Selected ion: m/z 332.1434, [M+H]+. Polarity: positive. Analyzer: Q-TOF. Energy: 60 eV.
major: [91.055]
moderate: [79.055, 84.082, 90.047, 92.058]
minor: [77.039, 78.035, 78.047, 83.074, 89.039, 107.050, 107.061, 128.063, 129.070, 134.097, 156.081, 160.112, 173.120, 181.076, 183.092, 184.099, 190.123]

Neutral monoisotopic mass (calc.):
331.1354
Suggest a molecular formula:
C17H21N3O2S
Structural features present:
sulfonamide, benzene ring, pyridine, piperidine
Candidate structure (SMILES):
O=S(=O)(c1cccc(CNc2ccccn2)c1)N1CCCCC1
Compound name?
N-{[3-(piperidine-1-sulfonyl)phenyl]methyl}pyridin-2-amine
